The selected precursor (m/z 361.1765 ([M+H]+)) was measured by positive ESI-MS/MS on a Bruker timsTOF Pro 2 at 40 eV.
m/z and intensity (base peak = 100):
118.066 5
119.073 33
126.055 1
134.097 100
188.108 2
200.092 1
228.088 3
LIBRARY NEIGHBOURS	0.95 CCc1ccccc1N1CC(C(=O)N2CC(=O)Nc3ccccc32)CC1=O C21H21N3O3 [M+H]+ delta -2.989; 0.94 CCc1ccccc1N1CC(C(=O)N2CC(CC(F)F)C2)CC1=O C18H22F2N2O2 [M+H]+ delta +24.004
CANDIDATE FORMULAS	C11H26ClFN6O4 (+1.2 ppm), C19H24N2O5 (+1.9 ppm), C16H28N2O5S (-7.4 ppm); 68 CHNOPSFCl formulas within 10 ppm
FORMULA	C19H24N2O5
FRAGMENTS	134.097 C9H12N+, 119.073 C8H9N+, 118.066 C8H8N+
SMILES	CCc1ccccc1N1CC(C(=O)N2CCOC(CC(=O)O)C2)CC1=O
